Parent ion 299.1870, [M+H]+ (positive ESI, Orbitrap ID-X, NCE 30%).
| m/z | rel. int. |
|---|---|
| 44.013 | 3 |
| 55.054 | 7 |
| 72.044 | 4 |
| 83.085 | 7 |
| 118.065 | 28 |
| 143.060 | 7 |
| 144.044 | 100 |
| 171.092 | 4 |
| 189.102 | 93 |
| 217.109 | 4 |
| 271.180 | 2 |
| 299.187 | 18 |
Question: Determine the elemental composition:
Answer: C17H22N4O
Question: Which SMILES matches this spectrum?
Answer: CCN(C(=O)c1ccc(-n2ccnn2)cc1)C1CCCCC1
